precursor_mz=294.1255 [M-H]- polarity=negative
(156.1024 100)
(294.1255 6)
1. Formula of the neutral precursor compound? C14H18FN3O3
2. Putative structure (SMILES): O=C(O)CCC1CCCN(C(=O)Nc2cncc(F)c2)C1
3. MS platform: Orbitrap ID-X
4. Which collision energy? stepped or merged NCE 20/30/60
